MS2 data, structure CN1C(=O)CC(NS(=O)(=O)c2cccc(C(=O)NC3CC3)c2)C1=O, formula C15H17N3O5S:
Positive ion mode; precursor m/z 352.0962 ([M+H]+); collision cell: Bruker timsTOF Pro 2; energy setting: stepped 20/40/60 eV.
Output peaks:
S, over 30%:
295.039 [C12H11N2O5S+]
M, 5 to 30%:
127.051 [C5H7N2O2+], 313.050
W, up to 5%:
75.024 [C6H3+], 105.035 [C7H5O+], 132.045 [C8H6NO+], 168.996 [C7H5O3S+], 196.007 [C8H6NO3S+], 352.097 [C15H18N3O5S+]
